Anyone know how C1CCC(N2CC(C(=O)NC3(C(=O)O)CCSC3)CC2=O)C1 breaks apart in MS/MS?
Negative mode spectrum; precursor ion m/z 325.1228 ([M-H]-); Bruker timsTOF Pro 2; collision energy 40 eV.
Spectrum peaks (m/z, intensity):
intense: 235.1454 [C13H19N2O2-]
moderate: 96.0449 [C5H6NO-], 138.0558 [C7H8NO2-], 150.0922 [C9H12NO-], 166.0872 [C9H12NO2-], 178.0873 [C10H12NO2-], 194.1184
faint: 138.0921 [C8H12NO-]
